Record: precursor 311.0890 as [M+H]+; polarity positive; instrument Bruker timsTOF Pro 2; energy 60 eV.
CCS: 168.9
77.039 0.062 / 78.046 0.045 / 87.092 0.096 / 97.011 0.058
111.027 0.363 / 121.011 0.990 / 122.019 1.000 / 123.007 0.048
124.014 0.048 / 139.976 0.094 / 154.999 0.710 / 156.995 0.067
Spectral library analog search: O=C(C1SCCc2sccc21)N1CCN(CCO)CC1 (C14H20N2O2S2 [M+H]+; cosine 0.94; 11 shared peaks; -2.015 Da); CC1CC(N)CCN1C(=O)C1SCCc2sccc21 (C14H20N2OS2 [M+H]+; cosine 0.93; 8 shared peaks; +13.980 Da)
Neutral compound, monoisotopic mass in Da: 310.0810
What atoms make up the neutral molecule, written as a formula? C14H18N2O2S2
In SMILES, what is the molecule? CC(=O)N1CCN(C(=O)C2SCCc3sccc32)CC1
